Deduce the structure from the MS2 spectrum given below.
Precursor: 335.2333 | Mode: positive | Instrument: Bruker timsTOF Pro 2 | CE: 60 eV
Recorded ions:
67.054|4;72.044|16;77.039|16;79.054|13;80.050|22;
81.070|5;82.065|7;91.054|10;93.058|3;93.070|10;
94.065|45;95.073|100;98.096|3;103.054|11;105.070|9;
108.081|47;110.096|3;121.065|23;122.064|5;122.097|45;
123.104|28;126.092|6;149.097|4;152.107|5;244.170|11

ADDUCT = [M+H]+
NEUTRAL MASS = 334.2256
PRECURSOR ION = C19H31N2O3+
FORMULA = C19H30N2O3
GROUPS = amide; alcohol; tertiary amine; benzene ring; piperidine
SMILES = CCc1cccc(OCCN2CCCC(O)(CC(=O)N(C)C)C2)c1
